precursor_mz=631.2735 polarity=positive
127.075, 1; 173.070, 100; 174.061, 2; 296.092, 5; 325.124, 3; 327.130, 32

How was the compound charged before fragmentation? [2M+Na]+
MolecularFormula: C16H20N2O4
Assign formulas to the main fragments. 173.070 C8H10N2NaO+
What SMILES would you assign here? CNC(=O)c1ccccc1NC(=O)CC1(C(=O)O)CCCC1
Proposed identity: 1-({[2-(methylcarbamoyl)phenyl]carbamoyl}methyl)cyclopentane-1-carboxylic acid
Instrument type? Bruker timsTOF Pro 2
Collision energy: 60 eV
CCS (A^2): 241.6
